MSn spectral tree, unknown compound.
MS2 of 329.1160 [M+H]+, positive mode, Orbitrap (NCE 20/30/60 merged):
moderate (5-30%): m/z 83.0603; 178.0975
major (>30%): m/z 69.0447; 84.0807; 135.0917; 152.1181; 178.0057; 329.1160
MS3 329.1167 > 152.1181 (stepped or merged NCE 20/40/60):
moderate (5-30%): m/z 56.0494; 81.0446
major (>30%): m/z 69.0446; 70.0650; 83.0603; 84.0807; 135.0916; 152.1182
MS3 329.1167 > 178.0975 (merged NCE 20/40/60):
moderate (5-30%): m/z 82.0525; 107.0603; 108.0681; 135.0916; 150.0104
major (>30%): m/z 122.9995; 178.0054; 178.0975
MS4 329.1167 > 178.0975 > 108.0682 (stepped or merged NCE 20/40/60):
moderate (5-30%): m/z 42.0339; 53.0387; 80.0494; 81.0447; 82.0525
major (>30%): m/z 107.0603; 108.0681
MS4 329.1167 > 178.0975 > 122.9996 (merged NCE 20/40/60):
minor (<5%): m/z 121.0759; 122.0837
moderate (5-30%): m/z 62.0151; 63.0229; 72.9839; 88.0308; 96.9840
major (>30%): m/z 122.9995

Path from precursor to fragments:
C17H18ClN4O+ -(C9H4ClNO)-> C8H14N3+
C17H18ClN4O+ -(C8H6ClN)-> C9H12N3O+ -(C3H4NO)-> C6H8N2+
1. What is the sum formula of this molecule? C17H17ClN4O
2. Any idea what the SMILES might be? O=C(c1cc2cc(Cl)ccc2[nH]1)N1CCCCC1c1ncc[nH]1
